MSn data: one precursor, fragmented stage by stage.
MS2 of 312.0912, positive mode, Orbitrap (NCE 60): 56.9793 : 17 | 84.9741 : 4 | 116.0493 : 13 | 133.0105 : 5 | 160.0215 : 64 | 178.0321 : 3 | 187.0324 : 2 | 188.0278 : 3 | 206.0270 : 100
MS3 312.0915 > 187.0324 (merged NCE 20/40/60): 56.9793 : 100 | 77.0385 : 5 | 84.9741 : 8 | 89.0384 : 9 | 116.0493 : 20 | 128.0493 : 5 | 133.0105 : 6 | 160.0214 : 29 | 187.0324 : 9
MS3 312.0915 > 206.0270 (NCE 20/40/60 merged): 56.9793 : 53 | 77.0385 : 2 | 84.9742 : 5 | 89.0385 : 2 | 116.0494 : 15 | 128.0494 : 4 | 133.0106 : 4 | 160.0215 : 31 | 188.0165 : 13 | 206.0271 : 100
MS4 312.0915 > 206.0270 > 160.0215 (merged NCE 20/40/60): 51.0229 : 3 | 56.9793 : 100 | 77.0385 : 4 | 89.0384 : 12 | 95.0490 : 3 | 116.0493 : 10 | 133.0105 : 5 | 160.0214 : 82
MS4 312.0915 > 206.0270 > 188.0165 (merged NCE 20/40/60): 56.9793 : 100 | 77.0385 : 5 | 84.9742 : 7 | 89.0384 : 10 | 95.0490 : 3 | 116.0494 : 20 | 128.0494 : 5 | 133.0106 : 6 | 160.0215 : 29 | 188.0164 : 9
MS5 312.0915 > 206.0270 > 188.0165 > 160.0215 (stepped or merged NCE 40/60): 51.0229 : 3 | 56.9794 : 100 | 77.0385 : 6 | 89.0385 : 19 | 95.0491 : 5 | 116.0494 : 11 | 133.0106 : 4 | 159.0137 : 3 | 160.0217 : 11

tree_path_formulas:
C15H14N5OS+ -(C5H7N3O)-> C10H7N2S+
C15H14N5OS+ -(C7H8N)-> C8H6N4OS+ -(H2O)-> C8H4N4S+
Selected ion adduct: [M+H]+. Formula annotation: C15H13N5OS. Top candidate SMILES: O=C(c1csc(-c2ccccc2)n1)N1CC(n2nccn2)C1.
